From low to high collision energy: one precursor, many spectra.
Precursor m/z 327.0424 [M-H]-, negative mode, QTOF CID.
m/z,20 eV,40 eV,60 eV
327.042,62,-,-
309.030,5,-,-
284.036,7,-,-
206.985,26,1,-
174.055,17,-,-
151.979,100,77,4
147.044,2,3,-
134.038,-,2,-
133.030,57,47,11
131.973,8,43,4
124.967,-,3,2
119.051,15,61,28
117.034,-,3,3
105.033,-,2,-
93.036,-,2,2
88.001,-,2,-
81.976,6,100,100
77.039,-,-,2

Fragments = 206.985 C6H2F3N2OS-, 174.055 C10H8NO2-, 151.979 C4HF3NS-, 133.030 C8H5O2-, 131.973 C4F2NS-
Formula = C14H11F3N2O2S
Smiles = O=C(NCc1nc(C(F)(F)F)cs1)C1COc2ccccc21
